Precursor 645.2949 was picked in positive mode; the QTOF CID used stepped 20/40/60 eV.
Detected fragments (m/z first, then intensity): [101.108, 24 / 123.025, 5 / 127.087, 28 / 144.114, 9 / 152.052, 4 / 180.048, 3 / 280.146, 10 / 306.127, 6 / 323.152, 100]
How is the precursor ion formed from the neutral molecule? [2M+H]+
So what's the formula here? C15H19FN4O3
Assigned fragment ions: 144.114 C6H14N3O+; 127.087 C6H11N2O+; 101.108 C5H13N2+
Known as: 4-{2-[(3-fluorophenyl)formamido]acetyl}-1,4-diazepane-1-carboxamide
SMILES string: NC(=O)N1CCCN(C(=O)CNC(=O)c2cccc(F)c2)CC1
